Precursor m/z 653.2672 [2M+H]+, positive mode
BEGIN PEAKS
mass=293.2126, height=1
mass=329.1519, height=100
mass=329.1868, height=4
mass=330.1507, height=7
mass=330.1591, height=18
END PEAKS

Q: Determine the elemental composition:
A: C16H15FN6O
Q: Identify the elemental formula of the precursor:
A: C32H31F2N12O2+
Q: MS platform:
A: Bruker timsTOF Pro 2
Q: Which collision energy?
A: 20 eV
Q: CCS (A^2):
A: 242.4
